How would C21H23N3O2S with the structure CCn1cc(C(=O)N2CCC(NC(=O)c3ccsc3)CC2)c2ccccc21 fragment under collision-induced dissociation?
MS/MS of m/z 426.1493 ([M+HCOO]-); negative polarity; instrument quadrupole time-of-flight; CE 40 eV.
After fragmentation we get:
82.9951 1.000 "C4H3S-"
180.0492 0.057 "C9H10NOS-"
181.0537 0.043
187.0879 0.114 "C11H11N2O-"
240.1157 0.070 "C14H14N3O-"
268.1081 0.029 "C15H14N3O2-"
296.1412 0.428 "C17H18N3O2-"
380.1422 0.900 "C21H22N3O2S-"
Ion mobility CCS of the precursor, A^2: 206.3
